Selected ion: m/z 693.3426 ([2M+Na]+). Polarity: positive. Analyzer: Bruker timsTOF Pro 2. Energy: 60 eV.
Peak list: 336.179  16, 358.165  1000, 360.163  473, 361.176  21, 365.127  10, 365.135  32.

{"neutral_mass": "335.1764", "formula": "C18H26ClN3O"}
